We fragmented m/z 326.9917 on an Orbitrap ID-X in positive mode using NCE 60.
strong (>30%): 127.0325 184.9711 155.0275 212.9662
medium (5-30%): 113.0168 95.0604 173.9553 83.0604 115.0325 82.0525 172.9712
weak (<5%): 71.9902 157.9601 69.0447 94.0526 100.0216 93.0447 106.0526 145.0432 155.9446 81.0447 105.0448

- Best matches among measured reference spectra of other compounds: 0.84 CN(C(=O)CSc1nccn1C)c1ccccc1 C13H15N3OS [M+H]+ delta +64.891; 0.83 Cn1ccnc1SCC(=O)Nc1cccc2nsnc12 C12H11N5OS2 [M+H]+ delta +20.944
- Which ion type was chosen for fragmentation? [M+H]+
- Identify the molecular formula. C11H11BrN4OS
- State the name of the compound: N-(5-bromopyridin-2-yl)-2-[(1-methyl-1H-imidazol-2-yl)sulfanyl]acetamide
- What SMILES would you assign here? Cn1ccnc1SCC(=O)Nc1ccc(Br)cn1
